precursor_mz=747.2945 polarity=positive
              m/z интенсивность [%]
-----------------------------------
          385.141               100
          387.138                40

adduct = [2M+Na]+
neutral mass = 362.1510
formula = C18H23ClN4O2
precursor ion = C36H46Cl2N8NaO4+
instrument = Bruker timsTOF Pro 2
collision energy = stepped 20/40/60 eV
ccs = 268.6
